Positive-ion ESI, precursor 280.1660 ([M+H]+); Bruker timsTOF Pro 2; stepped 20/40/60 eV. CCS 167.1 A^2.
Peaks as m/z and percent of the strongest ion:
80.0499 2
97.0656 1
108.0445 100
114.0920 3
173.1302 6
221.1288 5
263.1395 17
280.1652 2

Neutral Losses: H3N (ammonia) to 263.1395
Formula: C14H21N3O3
Smiles: Cc1[nH]ccc1C(=O)NC(CC(N)=O)C1CCOCC1
